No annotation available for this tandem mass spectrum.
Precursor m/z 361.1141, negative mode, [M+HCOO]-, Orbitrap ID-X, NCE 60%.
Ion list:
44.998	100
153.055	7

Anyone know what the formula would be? C14H20O8
Compound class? Organic oxygen compounds > Organooxygen compounds > Carbohydrates and carbohydrate conjugates
Putative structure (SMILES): COc1cc(CO)ccc1OC1OC(CO)C(O)C(O)C1O
Name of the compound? vanilloloside
